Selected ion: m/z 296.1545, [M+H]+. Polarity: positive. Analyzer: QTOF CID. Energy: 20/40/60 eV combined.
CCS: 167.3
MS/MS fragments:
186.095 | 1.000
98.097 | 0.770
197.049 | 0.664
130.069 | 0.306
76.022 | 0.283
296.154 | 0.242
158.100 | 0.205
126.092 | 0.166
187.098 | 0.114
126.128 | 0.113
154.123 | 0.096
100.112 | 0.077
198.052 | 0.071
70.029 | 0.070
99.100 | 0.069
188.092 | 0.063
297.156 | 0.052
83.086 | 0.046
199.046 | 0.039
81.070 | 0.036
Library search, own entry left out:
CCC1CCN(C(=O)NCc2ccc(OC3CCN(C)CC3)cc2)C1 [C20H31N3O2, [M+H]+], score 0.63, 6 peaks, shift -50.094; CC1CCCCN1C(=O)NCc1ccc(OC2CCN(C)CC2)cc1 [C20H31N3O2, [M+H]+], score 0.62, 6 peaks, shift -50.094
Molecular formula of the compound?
C13H21N5OS
MS2 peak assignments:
197.049 C7H9N4OS+; 186.095 C9H16NOS+; 158.100 C8H16NS+; 130.069 C6H12NS+; 126.128 C8H16N+; 126.092 C7H12NO+; 98.097 C6H12N+; 76.022 C2H6NS+
Candidate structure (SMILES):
C=CCn1nnnc1SC(C)C(=O)N1CCCCCC1
What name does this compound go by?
1-(azepan-1-yl)-2-{[1-(prop-2-en-1-yl)-1H-1,2,3,4-tetrazol-5-yl]sulfanyl}propan-1-one
